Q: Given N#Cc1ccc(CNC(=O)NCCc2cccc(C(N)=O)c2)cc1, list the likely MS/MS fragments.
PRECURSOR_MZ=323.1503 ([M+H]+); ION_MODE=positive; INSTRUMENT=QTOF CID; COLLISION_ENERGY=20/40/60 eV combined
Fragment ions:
77.039 99 C6H5+
91.055 91 C7H7+
103.055 191 C8H7+
104.051 104 C7H6N+
105.070 83 C8H9+
116.050 395 C8H6N+
131.059 999 C8H7N2+
148.076 213 C9H10NO+
165.103 130 C9H13N2O+
174.056 116 C10H8NO2+
191.082 93 C10H11N2O2+
306.124 846 C18H16N3O2+
Collision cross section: 169.0
